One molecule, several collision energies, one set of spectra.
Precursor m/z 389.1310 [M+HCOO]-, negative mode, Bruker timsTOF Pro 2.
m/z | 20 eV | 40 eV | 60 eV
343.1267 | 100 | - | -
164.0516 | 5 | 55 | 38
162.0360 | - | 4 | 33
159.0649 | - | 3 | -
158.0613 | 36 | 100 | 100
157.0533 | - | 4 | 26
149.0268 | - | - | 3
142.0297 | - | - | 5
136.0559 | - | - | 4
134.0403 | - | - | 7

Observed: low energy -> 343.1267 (C19H17F2N2O2-) base peak; high energy -> 158.0613 (C10H8NO-) base peak.
fragments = 343.1267 C19H17F2N2O2-, 164.0516 C9H7FNO-, 162.0360 C9H5FNO-, 158.0613 C10H8NO-, 157.0533 C10H7NO-
formula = C19H18F2N2O2
smiles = CC(NC(=O)CCc1ccc(F)cc1F)c1ccc2c(c1)CC(=O)N2
